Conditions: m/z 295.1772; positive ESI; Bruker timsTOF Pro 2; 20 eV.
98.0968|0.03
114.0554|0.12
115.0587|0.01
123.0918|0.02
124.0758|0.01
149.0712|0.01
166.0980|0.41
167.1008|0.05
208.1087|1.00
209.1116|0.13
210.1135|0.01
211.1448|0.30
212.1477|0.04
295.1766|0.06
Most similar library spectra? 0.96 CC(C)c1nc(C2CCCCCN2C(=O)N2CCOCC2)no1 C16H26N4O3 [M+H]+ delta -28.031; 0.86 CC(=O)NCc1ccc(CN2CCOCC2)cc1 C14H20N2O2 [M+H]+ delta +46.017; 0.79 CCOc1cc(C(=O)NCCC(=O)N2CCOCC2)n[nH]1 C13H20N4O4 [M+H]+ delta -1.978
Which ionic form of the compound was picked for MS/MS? [M+H]+
Candidate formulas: C14H22N4O3 (+2.5 ppm), C12H19FN8 (-5.9 ppm), C11H26N4O3S (-9.0 ppm), C9H20F2N8O (-9.8 ppm); 14 CHNOPSFCl formulas within 10 ppm
Neutral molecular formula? C14H22N4O3
The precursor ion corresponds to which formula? C14H23N4O3+
Give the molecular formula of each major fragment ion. 211.1448 C11H19N2O2+; 208.1087 C10H14N3O2+; 166.0980 C8H12N3O+; 114.0554 C5H8NO2+; 98.0968 C6H12N+
What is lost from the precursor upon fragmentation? C4H9NO (morpholine) to 208.1087
Which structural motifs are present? urea, morpholine
Candidate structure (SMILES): Cc1nc(C2CCCCCN2C(=O)N2CCOCC2)no1
